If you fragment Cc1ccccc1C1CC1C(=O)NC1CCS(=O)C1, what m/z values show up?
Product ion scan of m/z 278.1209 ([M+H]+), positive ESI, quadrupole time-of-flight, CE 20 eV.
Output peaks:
# abundant (30-100%)
159.0813
# less abundant (5-30%)
260.1111,131.0856,102.0379,278.1212
# low abundance (0-5%)
141.0707,120.0484,144.0573
Collision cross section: 167.9
